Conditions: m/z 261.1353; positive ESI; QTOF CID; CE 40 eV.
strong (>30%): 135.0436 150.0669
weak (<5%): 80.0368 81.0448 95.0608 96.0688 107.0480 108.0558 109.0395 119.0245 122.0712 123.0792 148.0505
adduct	[M+H]+
formula	C13H16N4O2
fragments	150.0669 C7H8N3O+, 148.0505 C7H6N3O+, 109.0395 C5H5N2O+
name	N-[6-(methylamino)pyridin-3-yl]-5-propyl-1,2-oxazole-3-carboxamide
smiles	CCCc1cc(C(=O)Nc2ccc(NC)nc2)no1
